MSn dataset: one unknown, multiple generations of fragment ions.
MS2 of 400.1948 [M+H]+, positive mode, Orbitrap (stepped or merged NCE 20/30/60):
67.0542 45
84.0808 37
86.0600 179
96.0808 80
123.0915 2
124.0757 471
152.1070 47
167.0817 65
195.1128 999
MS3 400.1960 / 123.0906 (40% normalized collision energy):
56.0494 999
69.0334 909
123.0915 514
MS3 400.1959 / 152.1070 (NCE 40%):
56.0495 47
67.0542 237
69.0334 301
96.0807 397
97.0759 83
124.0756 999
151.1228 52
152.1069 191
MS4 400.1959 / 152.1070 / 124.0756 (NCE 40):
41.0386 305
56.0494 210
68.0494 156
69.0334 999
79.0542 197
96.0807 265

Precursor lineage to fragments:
C18H25F3N5O2+, minus C9H11F3N4O gives C9H14NO+, minus C2H4 gives C7H10NO+
Question: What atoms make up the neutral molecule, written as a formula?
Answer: C18H24F3N5O2
Question: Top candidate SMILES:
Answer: O=C(Nc1cn(CC(F)(F)F)nc1C1CC1)N1CCC(N2CCCC2=O)CC1
